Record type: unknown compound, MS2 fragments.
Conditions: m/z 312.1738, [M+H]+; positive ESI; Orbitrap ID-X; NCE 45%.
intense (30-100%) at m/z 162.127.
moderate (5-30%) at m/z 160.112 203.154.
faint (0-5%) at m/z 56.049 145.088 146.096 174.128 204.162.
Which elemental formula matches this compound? C15H25N3O2S. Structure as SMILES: Cc1cc(C)c(N2CCN(S(=O)(=O)N(C)C)CC2)c(C)c1.
